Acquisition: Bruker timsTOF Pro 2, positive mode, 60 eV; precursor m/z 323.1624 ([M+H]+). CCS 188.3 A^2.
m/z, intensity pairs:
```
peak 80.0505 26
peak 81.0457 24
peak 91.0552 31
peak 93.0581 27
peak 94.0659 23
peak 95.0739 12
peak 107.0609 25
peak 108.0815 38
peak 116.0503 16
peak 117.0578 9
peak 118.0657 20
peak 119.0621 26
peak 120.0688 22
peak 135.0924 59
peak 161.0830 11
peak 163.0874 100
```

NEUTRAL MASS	322.1542
FORMULA	C17H18N6O
GROUPS	amide, benzene ring, pyrazole
SMILES	O=C(Nc1cccc(-c2nnc[nH]2)c1)c1n[nH]c2c1CCCCC2
